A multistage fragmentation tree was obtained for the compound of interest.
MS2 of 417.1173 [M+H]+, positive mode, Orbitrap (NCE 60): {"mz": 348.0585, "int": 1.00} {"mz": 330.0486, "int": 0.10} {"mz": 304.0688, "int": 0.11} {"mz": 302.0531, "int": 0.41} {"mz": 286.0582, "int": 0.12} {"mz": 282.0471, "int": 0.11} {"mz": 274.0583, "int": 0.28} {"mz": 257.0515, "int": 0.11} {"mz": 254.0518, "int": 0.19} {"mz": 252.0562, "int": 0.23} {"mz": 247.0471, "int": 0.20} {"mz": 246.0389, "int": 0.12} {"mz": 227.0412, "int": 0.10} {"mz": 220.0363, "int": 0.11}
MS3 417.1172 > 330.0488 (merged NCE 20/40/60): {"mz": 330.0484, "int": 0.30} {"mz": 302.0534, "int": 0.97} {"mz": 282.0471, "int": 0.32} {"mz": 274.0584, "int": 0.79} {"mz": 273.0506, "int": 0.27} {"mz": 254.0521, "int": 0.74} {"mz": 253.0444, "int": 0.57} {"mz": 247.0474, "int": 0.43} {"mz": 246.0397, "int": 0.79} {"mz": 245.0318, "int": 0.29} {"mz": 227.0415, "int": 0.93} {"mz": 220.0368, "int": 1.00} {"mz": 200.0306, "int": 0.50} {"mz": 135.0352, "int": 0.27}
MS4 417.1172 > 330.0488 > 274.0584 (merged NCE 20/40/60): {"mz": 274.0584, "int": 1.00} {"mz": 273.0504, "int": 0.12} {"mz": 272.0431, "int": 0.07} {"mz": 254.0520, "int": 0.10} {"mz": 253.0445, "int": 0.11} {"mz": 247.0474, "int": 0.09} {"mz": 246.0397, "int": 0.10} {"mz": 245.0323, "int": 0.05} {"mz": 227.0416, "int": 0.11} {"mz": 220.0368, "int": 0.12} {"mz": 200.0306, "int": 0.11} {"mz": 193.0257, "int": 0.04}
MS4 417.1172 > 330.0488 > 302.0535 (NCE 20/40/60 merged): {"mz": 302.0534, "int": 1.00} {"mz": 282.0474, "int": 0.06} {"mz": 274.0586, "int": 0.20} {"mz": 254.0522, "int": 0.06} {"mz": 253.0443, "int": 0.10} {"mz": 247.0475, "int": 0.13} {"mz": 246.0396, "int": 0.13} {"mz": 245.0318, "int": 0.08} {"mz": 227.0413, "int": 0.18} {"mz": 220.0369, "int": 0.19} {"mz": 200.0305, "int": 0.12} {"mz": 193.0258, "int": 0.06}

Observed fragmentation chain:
C20H16F3N4O3+ -(C4H9NO)-> C16H7F3N3O2+ -(C2O2)-> C14H7F3N3+
C20H16F3N4O3+ -(C4H9NO)-> C16H7F3N3O2+ -(CO)-> C15H7F3N3O+
1. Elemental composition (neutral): C20H15F3N4O3
2. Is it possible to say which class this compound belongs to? Naphthyridines
3. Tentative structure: C1C2C(N)C2CN1c1nc2c(cc1F)c(=O)c(C(=O)O)cn2-c1ccc(F)cc1F
4. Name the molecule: Trovafloxacin
